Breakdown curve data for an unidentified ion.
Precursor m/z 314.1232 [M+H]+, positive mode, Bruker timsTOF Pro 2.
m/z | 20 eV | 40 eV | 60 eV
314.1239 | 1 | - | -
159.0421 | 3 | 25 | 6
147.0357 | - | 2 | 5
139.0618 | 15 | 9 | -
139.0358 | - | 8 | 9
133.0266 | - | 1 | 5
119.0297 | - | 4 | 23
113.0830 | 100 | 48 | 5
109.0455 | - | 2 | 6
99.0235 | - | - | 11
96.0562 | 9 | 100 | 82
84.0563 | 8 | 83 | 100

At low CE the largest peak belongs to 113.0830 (C4H9N4+); by high CE, 84.0563 (C3H6N3+) is largest.
Formula	C13H14F3N5O
Smiles	n1cnc(CNC(=O)NC(C)c2cc(F)c(F)c(F)c2)n1C
Name	3-[(1-methyl-1H-1,2,4-triazol-5-yl)methyl]-1-[1-(3,4,5-trifluorophenyl)ethyl]urea
